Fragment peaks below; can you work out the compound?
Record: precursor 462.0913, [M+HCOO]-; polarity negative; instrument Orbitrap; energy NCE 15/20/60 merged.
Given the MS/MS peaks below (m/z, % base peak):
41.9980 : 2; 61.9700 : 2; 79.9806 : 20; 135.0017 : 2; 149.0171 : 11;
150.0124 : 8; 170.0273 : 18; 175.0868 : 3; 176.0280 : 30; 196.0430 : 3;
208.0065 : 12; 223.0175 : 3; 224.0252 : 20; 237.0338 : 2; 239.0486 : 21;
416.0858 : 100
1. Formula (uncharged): C18H19N5O3S2
2. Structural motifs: amide; aniline nitrogen; sulfonamide; benzene ring; piperazine; thiophene; pyrimidine
3. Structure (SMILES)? Cc1ccc(S(N)(=O)=O)cc1C(=O)N1CCN(c2ncnc3sccc23)CC1
